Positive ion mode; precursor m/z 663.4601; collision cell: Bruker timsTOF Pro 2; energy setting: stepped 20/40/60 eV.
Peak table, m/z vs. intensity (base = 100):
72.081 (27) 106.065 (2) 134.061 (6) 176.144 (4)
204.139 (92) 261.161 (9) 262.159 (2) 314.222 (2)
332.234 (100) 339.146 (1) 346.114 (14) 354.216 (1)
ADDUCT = [2M+H]+
FORMULA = C19H29N3O2
FRAGMENTS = 332.234 C19H30N3O2+, 261.161 C15H21N2O2+, 204.139 C13H18NO+, 134.061 C8H8NO+, 72.081 C4H10N+
SMILES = Cc1c(NC(C)C(C)C)cccc1C(=O)NCC(=O)N1CCCC1
